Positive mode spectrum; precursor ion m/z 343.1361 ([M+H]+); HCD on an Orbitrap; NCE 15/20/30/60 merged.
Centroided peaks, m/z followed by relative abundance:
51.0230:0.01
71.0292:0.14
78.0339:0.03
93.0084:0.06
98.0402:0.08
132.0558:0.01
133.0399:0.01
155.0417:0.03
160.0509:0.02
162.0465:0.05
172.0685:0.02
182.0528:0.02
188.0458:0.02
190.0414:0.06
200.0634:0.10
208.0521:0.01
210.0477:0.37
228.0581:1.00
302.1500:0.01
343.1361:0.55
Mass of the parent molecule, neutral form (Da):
342.1292
Formulas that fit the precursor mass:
C18H16F2N4O (-1.2 ppm), C17H20F2O5 (+2.8 ppm), C15H25F3OS2 (-3.1 ppm); 33 CHNOPSFCl formulas within 5 ppm
Q: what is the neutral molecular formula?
C18H16F2N4O
What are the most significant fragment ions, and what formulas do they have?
210.0477 C9H6F2N3O+, 190.0414 C9H5FN3O+, 162.0465 C8H5FN3+
Structure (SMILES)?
Cc1cc(C(F)F)n2ncc(C(=O)N3CCc4ccccc4C3)c2n1
